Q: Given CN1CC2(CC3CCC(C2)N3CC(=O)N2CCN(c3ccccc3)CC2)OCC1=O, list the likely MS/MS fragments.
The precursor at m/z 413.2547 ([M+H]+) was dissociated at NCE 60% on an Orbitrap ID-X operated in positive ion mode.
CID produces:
short (≤ 5 %)	72.080 [C4H10N+]; 251.139 [C13H19N2O3+]
medium (5–30 %)	58.065 [C3H8N+]; 84.080 [C5H10N+]; 94.065 [C6H8N+]; 96.080 [C6H10N+]; 100.075 [C5H10NO+]; 128.070 [C6H10NO2+]; 142.086 [C7H12NO2+]
tall (> 30 %)	82.065 [C5H8N+]; 134.096 [C9H12N+]; 223.144 [C12H19N2O2+]
